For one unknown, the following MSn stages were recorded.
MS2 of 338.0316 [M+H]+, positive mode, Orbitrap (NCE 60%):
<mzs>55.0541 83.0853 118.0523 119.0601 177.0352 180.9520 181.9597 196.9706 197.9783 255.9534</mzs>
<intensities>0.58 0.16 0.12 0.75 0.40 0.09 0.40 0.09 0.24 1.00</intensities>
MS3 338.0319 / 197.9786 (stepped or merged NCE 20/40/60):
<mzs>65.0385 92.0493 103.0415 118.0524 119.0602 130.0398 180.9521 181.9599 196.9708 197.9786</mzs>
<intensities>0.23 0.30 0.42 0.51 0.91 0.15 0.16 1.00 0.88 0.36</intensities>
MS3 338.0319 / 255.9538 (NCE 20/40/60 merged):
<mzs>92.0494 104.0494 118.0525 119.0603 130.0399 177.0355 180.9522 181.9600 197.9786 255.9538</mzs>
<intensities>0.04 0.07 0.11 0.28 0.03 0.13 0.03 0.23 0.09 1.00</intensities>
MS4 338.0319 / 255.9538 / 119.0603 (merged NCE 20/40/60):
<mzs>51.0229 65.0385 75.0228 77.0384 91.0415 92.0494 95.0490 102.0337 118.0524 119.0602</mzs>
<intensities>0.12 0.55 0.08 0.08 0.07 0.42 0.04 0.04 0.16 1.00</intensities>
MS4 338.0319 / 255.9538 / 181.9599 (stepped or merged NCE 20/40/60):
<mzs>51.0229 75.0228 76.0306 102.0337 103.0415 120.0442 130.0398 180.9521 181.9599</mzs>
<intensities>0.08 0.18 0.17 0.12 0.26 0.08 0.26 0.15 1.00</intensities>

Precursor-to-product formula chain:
C14H17BrN3S+, minus C6H10 gives C8H7BrN3S+
{"formula": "C14H16BrN3S", "smiles": "S=c1[nH]nc(-c2ccccc2Br)n1C1CCCCC1"}
